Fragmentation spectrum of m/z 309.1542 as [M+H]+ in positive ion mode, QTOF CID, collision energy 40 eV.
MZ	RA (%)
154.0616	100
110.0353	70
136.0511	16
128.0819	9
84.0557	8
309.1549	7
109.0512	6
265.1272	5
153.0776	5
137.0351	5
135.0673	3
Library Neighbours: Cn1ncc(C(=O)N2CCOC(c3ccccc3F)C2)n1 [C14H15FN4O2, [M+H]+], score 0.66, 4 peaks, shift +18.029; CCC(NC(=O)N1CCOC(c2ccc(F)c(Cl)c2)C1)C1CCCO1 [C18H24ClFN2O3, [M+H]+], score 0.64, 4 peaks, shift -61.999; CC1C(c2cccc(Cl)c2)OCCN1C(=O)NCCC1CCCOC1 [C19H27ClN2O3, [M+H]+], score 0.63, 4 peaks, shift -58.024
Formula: C12H19F3N4O2
Precursor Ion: C12H20F3N4O2+
Smiles: CC(C)(C)C(NC(=O)c1cnn(CCO)c1N)C(F)(F)F
